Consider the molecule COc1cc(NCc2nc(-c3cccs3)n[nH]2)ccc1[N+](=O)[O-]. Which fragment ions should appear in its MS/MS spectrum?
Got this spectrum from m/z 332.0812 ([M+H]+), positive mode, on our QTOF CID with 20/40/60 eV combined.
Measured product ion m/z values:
abundant [30-100%]: m/z 110.006, 164.028 [C7H6N3S+], 169.062 [C7H9N2O3+], 315.080 [C14H13N5O2S+]
less abundant [5-30%]: m/z 94.053 [C5H6N2+], 95.061 [C5H7N2+], 123.056 [C6H7N2O+], 152.028 [C6H6N3S+], 152.058, 166.030, 286.086, 332.081 [C14H14N5O3S+]
low abundance [0-5%]: m/z 109.011, 112.002, 136.022, 258.081 [C12H12N5S+]
Ion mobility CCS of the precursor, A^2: 179.3
